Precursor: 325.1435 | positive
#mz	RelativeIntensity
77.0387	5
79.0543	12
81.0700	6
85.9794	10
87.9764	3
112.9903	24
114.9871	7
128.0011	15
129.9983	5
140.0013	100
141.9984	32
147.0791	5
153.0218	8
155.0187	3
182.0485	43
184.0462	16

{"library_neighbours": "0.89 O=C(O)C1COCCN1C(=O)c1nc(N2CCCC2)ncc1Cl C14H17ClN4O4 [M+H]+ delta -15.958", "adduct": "[M+H]+", "candidate_formulas": "C12H24N2O6S (+2.2 ppm), C15H21ClN4O2 (+2.8 ppm), C21H21FS (+4.4 ppm); 50 CHNOPSFCl formulas within 10 ppm", "formula": "C15H21ClN4O2", "fragments": "182.0485 C8H9ClN3+; 140.0013 C5H3ClN3+; 112.9903 C4H2ClN2+", "groups": "amide, pyrrolidine, pyrimidine, aryl chloride", "name": "5-chloro-N-[2-(oxolan-2-yl)ethyl]-2-(pyrrolidin-1-yl)pyrimidine-4-carboxamide", "smiles": "O=C(NCCC1CCCO1)c1nc(N2CCCC2)ncc1Cl", "instrument": "Bruker timsTOF Pro 2", "collision_energy": "60 eV", "ccs": "175.1"}
